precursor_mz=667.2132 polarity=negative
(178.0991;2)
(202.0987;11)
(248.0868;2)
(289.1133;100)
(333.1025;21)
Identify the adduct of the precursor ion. [2M-H]-. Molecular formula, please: C15H18N4O3S. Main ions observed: 333.1025 C15H17N4O3S-, 289.1133 C14H17N4OS-. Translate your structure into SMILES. c1cc(C(=O)NCCc2nc(C(=O)O)cs2)n(C2CCCC2)n1. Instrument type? Bruker timsTOF Pro 2. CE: 40 eV. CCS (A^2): 255.8.
